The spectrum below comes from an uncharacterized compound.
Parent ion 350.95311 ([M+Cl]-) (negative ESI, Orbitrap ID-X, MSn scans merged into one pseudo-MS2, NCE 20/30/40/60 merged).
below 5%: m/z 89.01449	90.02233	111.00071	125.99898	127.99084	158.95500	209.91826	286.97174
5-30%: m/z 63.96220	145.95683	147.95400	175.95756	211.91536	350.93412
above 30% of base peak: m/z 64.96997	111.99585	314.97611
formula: C12H10Cl2N2O2S
smiles: O=S(=O)(NCc1ccc(Cl)cc1)c1ccc(Cl)nc1
